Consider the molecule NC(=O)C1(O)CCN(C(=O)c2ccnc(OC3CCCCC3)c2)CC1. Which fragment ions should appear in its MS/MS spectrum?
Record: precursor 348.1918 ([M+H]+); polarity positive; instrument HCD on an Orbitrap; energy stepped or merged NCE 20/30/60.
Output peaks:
strong (>30%): 94.028 122.023 139.050 221.092 266.113
medium (5-30%): 55.054 56.049 83.049 98.060 109.076 110.060 127.086 140.034 142.061 204.102 348.190
weak (<5%): 67.018 111.055 151.050 203.081
